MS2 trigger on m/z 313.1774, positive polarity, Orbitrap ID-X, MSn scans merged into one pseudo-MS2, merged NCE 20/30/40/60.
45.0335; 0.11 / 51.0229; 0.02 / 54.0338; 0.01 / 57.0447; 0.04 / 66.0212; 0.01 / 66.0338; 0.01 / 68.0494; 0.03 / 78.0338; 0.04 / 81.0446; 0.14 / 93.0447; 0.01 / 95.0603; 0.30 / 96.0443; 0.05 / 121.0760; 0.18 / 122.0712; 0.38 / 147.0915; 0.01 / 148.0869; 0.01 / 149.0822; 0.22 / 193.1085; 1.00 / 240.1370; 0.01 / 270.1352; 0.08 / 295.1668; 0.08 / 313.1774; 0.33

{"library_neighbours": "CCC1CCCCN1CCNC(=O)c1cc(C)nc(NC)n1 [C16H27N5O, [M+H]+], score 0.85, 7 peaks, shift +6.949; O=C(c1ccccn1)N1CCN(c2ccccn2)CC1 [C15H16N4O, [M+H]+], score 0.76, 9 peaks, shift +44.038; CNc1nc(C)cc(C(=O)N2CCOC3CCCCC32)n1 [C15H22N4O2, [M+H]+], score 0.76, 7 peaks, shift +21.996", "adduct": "[M+H]+", "neutral_mass": "312.1699", "formula": "C16H20N6O", "precursor_ion": "C16H21N6O+", "fragments": "295.1668 C16H19N6+, 270.1352 C14H16N5O+, 193.1085 C9H13N4O+, 149.0822 C7H9N4+, 122.0712 C6H8N3+, 121.0760 C7H9N2+, 95.0603 C5H7N2+, 81.0446 C4H5N2+", "smiles": "CNc1nc(C)cc(C(=O)N2CCN(c3ccccn3)CC2)n1"}
